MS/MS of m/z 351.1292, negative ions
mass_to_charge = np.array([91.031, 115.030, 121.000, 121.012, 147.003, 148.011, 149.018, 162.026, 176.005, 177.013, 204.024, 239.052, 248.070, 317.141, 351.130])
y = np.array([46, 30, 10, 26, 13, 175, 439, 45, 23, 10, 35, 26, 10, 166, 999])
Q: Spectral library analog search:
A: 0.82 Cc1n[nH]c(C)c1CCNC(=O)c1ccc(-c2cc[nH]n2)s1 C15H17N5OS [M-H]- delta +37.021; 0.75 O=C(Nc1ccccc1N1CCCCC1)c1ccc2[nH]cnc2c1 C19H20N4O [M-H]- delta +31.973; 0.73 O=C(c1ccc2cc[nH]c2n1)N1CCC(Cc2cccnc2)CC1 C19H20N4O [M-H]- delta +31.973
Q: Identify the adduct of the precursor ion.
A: [M-H]-
Q: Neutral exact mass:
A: 352.1358
Q: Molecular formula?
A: C19H20N4OS
Q: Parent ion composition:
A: C19H19N4OS-
Q: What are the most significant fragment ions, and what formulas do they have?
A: 204.024 C9H6N3OS-; 149.018 C7H5N2S-; 148.011 C7H4N2S-; 115.030 C7H3N2-
Q: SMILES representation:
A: O=C(c1ccc(-c2cc[nH]n2)s1)N1CCCCCC1c1ccncc1
Q: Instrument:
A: Bruker timsTOF Pro 2
Q: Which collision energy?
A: 40 eV
Q: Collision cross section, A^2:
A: 192.3
